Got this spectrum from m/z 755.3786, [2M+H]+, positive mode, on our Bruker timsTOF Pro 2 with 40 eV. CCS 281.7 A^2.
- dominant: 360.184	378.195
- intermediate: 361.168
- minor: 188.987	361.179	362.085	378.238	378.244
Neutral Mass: 377.1852
Formula: C21H23N5O2
Smiles: CN1CCN(C(=O)c2ccc(-n3cnc4ccccc4c3=O)cc2)C(CN)C1
